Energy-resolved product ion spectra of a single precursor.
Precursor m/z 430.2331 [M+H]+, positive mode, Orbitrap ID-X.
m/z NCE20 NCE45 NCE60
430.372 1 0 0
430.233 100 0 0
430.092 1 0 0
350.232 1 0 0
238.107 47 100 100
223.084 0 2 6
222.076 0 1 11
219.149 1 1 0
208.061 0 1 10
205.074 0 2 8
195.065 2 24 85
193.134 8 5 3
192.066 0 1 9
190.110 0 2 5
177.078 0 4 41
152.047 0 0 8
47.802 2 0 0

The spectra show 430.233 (C23H32N3O5+) as the strongest signal at low energy, with 238.107 (C12H16NO4+) taking its place at high energy.
- What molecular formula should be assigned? C23H31N3O5
- Please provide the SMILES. COc1ccccc1N1CCN(CCNC(=O)c2cc(OC)c(OC)c(OC)c2)CC1
